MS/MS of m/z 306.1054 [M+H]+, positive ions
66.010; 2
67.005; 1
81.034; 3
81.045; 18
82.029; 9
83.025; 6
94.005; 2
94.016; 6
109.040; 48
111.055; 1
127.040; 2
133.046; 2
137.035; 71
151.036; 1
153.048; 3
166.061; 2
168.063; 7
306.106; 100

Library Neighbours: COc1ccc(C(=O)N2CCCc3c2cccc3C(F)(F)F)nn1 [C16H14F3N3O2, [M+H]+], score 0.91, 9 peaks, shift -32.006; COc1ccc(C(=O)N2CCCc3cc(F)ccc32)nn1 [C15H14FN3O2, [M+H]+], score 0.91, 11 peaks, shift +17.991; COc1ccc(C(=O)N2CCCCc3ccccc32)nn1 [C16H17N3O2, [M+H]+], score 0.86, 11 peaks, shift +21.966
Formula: C15H13F2N3O2
Smiles: COc1ccc(C(=O)N2CCc3c(F)ccc(F)c3C2)nn1
Instrument: Bruker timsTOF Pro 2
Collision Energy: stepped 20/40/60 eV
Ccs: 166.3
